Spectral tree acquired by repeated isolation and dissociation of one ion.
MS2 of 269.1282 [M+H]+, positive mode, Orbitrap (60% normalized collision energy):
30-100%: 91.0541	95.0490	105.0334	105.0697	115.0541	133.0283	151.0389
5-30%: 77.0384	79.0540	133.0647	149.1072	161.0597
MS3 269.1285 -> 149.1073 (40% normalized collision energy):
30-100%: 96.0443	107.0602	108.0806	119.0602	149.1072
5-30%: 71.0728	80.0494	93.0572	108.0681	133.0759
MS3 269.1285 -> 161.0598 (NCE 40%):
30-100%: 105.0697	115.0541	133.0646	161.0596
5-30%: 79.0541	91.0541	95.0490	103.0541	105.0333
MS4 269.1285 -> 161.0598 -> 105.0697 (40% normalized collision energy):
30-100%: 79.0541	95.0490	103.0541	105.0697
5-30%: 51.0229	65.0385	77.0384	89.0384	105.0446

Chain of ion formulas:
C16H17N2O2+ -(C6H8N2)-> C10H9O2+ -(C2O2)-> C8H9+
Which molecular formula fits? C16H16N2O2
Suggested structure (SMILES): CN(C(=O)c1ccccc1OC1CC1)c1ccccn1
